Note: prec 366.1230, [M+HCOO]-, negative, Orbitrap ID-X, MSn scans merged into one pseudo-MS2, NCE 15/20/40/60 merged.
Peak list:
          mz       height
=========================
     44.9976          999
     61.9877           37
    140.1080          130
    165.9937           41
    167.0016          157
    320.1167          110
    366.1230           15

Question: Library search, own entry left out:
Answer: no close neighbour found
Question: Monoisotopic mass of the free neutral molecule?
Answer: 321.1244
Question: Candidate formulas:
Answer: C8H22Cl2FN7O (+0.3 ppm), C13H23NO6S (+0.6 ppm), C16H20ClN3O2 (+1.2 ppm), C15H20N3O3P (+1.8 ppm), C13H24Cl2F3N (+3.1 ppm); 22 CHNOPSFCl formulas within 5 ppm
Question: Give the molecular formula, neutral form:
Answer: C16H20ClN3O2
Question: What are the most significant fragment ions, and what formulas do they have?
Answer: 320.1167 C16H19ClN3O2-; 167.0016 C7H4ClN2O-; 140.1080 C8H14NO-
Question: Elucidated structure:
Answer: CC(C)(C)NC(=O)C1CCN(c2nc3ccc(Cl)cc3o2)C1
